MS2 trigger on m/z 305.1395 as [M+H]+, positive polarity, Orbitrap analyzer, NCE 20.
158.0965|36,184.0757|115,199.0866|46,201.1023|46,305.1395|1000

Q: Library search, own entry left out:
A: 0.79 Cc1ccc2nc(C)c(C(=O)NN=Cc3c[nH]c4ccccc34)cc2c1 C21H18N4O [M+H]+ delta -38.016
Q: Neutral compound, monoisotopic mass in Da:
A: 304.1324
Q: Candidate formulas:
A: C14H21FO6 (0.0 ppm), C18H16N4O (-0.6 ppm), C8H14F2N10O (+0.7 ppm); 19 CHNOPSFCl formulas within 5 ppm
Q: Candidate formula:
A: C18H16N4O
Q: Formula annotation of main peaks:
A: 201.1023 C12H13N2O+; 199.0866 C12H11N2O+; 184.0757 C12H10NO+; 158.0965 C11H12N+
Q: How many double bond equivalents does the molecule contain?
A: 13
Q: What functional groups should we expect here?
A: amide; benzene ring; pyridine
Q: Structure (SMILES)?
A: Cc1ccc2nc(C)c(C(=O)NN=Cc3cccnc3)cc2c1
